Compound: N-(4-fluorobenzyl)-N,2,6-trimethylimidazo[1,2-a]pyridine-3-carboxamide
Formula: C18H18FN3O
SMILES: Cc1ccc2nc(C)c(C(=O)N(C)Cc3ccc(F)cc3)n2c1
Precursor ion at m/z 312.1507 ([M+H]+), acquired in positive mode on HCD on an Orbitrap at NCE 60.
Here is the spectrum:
92.049 14
109.044 18
110.060 100
145.076 71
146.083 67
160.099 17
173.070 15
202.097 11
